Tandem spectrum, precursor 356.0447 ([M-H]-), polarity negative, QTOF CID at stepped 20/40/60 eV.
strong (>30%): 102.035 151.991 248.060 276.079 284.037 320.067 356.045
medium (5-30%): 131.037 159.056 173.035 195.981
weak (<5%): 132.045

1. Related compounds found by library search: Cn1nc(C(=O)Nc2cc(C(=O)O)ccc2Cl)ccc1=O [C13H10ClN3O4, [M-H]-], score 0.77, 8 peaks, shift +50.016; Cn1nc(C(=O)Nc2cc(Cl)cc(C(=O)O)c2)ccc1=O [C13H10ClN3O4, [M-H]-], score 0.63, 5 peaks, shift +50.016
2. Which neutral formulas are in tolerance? C14H15NO8S (+0.4 ppm), C17H12ClN3O4 (+1.0 ppm), C13H10F3N5O2S (+3.5 ppm), C10H14F3N5O2S2 (-6.0 ppm), C21H12NO3P (-9.8 ppm); 130 CHNOPSFCl formulas within 10 ppm
3. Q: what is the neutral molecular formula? C17H12ClN3O4
4. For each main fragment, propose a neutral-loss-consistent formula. 320.067 C17H10N3O4-, 276.079 C16H10N3O2-, 195.981 C8H3ClNO3-, 173.035 C9H5N2O2-, 159.056 C9H7N2O-, 151.991 C7H3ClNO-
5. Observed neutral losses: ClH (hydrogen chloride) to 320.067
6. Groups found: carboxylic acid; amide; benzene ring; aryl chloride
7. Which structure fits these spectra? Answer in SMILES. Cn1nc(C(=O)Nc2cc(C(=O)O)ccc2Cl)c2ccccc2c1=O
